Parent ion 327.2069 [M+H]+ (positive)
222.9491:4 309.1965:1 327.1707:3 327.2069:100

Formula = C20H26N2O2
Np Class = Alkaloids; Tryptophan alkaloids
Groups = alcohol; methoxy; tertiary amine; benzene ring; pyridine; piperidine
Smiles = CCC1CN2CCC1CC2C(O)c1ccnc2ccc(OC)cc12
Name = Hydroquinine
Main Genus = Cinchona
Instrument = Orbitrap ID-X
Collision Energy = 20% (normalized)
